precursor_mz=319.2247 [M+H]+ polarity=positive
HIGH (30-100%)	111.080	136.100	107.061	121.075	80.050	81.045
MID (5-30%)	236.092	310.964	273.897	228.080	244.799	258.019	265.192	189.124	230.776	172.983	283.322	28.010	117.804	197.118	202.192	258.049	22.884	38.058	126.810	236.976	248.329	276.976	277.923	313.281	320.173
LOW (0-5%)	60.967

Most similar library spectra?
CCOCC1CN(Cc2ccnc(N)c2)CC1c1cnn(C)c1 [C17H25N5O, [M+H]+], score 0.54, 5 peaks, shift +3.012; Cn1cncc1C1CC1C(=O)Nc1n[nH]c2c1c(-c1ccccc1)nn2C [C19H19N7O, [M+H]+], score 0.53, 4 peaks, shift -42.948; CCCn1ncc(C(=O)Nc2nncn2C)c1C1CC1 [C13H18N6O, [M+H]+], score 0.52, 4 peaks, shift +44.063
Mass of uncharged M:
318.2168
Possible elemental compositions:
C16H26N6O (+1.9 ppm), C15H31ClN4O (-3.8 ppm), C20H30O3 (-6.5 ppm); 13 CHNOPSFCl formulas within 10 ppm
Composition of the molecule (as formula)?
C16H26N6O
Loss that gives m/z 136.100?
C8H15N4O
What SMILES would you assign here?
CCn1cc(C2OCCCC2CNCc2cnnn2CC)cn1
Which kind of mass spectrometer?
Bruker timsTOF Pro 2
Which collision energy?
60 eV
Collision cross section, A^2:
195.4
